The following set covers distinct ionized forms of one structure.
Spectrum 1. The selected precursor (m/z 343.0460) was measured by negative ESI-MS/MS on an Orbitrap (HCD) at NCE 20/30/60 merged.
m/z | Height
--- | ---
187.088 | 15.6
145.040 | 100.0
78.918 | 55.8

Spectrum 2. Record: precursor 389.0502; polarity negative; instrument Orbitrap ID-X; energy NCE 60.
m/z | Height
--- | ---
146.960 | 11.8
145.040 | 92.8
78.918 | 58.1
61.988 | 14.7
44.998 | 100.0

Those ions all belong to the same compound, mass 344.0533 from 343.0460 as [M-H]-; 344.0520 from 389.0502 as [M+HCOO]-.
{"formula": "C17H17BrN2O", "fragments": "from the [M-H]- precursor, 187.088 C11H11N2O-; 145.040 C8H5N2O-; 78.918 Br-", "smiles": "c1cc(Br)ccc1C1Nc2ccccc2C(=O)N1CCC"}
